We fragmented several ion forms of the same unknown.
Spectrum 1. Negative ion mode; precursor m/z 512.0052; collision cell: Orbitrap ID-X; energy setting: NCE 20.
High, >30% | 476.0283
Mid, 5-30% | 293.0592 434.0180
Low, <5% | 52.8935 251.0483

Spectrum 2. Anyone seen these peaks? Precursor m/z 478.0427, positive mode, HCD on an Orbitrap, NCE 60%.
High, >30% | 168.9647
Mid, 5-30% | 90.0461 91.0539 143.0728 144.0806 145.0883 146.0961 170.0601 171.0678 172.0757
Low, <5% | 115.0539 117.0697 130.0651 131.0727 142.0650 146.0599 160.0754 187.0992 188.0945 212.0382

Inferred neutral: 477.0358 from 512.0052 as [M+Cl]-, 477.0354 from 478.0427 as [M+H]+
Formula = C20H20BrN3O4S
Fragments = from the [M+H]+ precursor, 172.0757 C11H10NO+, 170.0601 C11H8NO+, 168.9647 C7H6Br+, 144.0806 C10H10N+, 143.0728 C10H9N+
Smiles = CC(=O)Nc1onc(C)c1-c1ccc(C)c(S(=O)(=O)NCc2ccc(Br)cc2)c1
Name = N-[4-(3-{[(4-BROMOPHENYL)METHYL]SULFAMOYL}-4-METHYLPHENYL)-3-METHYL-1,2-OXAZOL-5-YL]ACETAMIDE
